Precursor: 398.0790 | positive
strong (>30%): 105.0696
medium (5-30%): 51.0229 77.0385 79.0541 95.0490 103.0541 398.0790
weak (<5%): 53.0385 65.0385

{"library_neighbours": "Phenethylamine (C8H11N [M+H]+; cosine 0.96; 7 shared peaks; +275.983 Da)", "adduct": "[M+H]+", "candidate_formulas": "C20H16FN3OS2 (-0.4 ppm), C12H22Cl2FNO8 (+2.7 ppm), C25H13F2NS (-4.9 ppm); 100 CHNOPSFCl formulas within 5 ppm", "formula": "C20H16FN3OS2", "fragments": "105.0696 C8H9+; 103.0541 C8H7+; 79.0541 C6H7+; 77.0385 C6H5+", "groups": "thioether, benzene ring, thiophene, pyrimidine, aryl fluoride", "smiles": "Cc1ccc(CSc2nc3cc(-c4ccc(F)cc4)sc3c(=O)n2N)cc1", "instrument": "Orbitrap ID-X, MSn scans merged into one pseudo-MS2", "collision_energy": "NCE 15/20/40/60 merged"}
